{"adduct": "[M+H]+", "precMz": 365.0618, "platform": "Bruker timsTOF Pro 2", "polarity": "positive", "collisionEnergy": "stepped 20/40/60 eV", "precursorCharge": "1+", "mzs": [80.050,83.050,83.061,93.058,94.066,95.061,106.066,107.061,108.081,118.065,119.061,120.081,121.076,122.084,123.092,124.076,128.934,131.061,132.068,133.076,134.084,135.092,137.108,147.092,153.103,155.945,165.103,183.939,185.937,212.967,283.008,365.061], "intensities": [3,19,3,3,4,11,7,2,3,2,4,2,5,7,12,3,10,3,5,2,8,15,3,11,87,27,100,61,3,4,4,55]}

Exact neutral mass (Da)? 364.0535. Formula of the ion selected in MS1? C15H18BrN4O2+. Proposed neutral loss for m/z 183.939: C9H15N3O. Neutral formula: C15H17BrN4O2. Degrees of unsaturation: 9. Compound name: 3-bromo-N-{[(2R,3S)-2-(1-methyl-1H-pyrazol-5-yl)oxolan-3-yl]methyl}pyridine-4-carboxamide. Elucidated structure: Cn1nccc1C1OCCC1CNC(=O)c1ccncc1Br.
